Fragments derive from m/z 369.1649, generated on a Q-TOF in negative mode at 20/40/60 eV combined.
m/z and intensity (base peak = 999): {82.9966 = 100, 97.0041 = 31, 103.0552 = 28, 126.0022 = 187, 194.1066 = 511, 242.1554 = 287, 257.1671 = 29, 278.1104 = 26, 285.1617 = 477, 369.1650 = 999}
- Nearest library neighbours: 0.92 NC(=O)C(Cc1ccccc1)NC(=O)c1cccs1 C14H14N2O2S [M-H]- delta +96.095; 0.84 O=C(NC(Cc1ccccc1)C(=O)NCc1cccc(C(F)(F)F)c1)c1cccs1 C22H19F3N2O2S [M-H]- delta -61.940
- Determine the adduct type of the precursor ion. [M-H]-
- Which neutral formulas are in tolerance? C21H26N2O2S (+1.8 ppm), C18H30ClF3S (+3.5 ppm), C13H30N4O4S2 (+3.6 ppm), C18H28Cl2N4 (+8.3 ppm); 77 CHNOPSFCl formulas within 10 ppm
- Which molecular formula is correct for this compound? C21H26N2O2S
- Which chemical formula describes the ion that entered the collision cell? C21H25N2O2S-
- Compound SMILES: C(Cc1ccccc1)(NC(=O)c1cccs1)C(=O)NCC1CCCCC1
- Title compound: (2S)-N-(cyclohexylmethyl)-3-phenyl-2-[(thiophen-2-yl)formamido]propanamide
